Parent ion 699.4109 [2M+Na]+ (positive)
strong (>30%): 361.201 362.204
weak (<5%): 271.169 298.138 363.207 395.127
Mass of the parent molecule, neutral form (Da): 338.2107. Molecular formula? C20H26N4O. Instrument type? Bruker timsTOF Pro 2. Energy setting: 20 eV. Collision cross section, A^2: 268.2.
